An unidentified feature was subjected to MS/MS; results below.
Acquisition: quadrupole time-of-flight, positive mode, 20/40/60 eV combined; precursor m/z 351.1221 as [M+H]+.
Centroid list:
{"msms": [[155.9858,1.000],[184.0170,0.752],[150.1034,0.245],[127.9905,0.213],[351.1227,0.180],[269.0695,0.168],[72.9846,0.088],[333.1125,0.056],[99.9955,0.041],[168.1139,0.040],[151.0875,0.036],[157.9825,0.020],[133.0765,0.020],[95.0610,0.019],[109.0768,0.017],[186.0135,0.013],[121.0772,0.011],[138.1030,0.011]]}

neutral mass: 350.1146
precursor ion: C16H20ClN4O3+
fragments: 184.0170 C8H7ClNO2+, 155.9858 C6H3ClNO2+, 150.1034 C8H12N3+
formula: C16H19ClN4O3
rdbe: 9
groups: amide, pyridine, pyrazole, aryl chloride
smiles: c1(OCC)ncc(C(=O)NC2CCOC2c2cnn(C)c2)cc1Cl
